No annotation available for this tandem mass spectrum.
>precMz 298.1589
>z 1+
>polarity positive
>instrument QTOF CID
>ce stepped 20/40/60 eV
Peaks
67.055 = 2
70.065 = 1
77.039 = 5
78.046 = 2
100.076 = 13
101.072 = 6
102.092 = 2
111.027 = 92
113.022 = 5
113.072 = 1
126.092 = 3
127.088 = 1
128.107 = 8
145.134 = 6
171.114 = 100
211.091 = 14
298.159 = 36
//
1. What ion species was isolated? [M+H]+
2. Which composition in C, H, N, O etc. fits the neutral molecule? C14H23N3O2S
3. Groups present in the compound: tertiary amine; urea; morpholine; thiophene
4. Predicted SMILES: Cc1ccsc1CNC(=O)NCCCN1CCOCC1
